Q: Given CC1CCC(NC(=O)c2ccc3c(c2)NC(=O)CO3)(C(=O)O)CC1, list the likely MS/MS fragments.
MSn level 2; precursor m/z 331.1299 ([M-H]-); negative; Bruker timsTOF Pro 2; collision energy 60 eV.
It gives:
<106.030, 1000> <C6H4NO->,<108.046, 50> <C6H6NO->,<118.030, 80> <C7H4NO->,<120.046, 77> <C7H6NO->,<148.041, 207> <C8H6NO2->
CCS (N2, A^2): 185.1
